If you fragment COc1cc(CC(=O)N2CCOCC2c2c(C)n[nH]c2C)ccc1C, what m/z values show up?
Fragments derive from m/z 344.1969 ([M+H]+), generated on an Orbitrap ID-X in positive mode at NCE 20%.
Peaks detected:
86.0599		60
97.0759		6
135.0805		5
139.0867		3
168.0766		2
182.1288		3
206.1177		100
248.1284		15
344.1967		61
